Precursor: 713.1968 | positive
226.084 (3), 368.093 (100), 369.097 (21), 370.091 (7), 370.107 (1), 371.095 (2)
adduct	[2M+Na]+
neutral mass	345.1035
formula	C18H19NO4S
fragments	368.093 C18H19NNaO4S+; 226.084 C12H13NNaO2+
smiles	O=C(Nc1ccccc1CS(=O)(=O)c1ccccc1)C1CCCO1
instrument	Bruker timsTOF Pro 2
collision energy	40 eV
ccs	251.9
